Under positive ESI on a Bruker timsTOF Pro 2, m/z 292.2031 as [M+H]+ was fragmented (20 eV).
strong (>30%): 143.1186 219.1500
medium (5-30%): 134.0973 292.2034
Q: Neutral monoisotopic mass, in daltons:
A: 291.1947
Q: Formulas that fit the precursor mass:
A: C13H26FN3O3 (0.0 ppm), C9H25N9S (+1.6 ppm), C16H25N3O2 (+3.9 ppm), C11H23F2N7 (-8.5 ppm); 10 CHNOPSFCl formulas within 10 ppm
Q: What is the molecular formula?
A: C16H25N3O2
Q: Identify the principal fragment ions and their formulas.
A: 219.1500 C13H19N2O+; 143.1186 C7H15N2O+; 134.0973 C9H12N+
Q: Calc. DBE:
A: 6
Q: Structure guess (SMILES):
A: CCNC(=O)CN(CC)CC(=O)Nc1cccc(CC)c1
